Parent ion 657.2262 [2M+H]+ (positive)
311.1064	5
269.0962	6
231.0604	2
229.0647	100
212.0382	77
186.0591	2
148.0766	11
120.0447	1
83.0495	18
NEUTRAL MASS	328.1093
FORMULA	C14H20N2O5S
NAME	3-{[4-(dimethylsulfamoyl)phenyl]formamido}-3-methylbutanoic acid
SMILES	CN(C)S(=O)(=O)c1ccc(C(=O)NC(C)(C)CC(=O)O)cc1
INSTRUMENT	Bruker timsTOF Pro 2
COLLISION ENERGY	60 eV
CCS	242.5
